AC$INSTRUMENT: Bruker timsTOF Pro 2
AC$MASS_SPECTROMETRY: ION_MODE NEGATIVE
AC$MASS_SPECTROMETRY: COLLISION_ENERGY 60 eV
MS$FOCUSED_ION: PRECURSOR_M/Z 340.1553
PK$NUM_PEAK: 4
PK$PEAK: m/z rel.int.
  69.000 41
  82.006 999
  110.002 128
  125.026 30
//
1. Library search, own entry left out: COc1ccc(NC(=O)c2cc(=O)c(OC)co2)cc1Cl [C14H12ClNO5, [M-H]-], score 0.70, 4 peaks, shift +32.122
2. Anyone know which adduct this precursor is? [M-H]-
3. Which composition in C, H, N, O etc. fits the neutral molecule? C20H23NO4
4. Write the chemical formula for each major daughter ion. 110.002 C5H2O3-; 82.006 C4H2O2-
5. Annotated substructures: amide; methoxy; benzene ring
6. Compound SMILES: COc1coc(C(=O)NCC2(c3ccc(C)c(C)c3)CCC2)cc1=O
